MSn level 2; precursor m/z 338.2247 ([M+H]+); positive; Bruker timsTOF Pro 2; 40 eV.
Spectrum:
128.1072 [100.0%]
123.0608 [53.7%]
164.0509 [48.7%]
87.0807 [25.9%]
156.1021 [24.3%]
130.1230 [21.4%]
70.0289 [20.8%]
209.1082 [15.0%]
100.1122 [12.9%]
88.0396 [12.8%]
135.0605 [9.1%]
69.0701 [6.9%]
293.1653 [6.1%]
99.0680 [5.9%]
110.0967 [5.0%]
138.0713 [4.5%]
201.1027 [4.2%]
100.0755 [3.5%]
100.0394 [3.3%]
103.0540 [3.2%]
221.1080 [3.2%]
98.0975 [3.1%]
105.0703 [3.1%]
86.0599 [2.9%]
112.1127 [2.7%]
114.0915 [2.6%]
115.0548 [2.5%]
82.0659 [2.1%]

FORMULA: C18H28FN3O2
SMILES: CCC1(C)CN(C(=O)NCc2ccc(F)c(CN(C)C)c2)CCO1
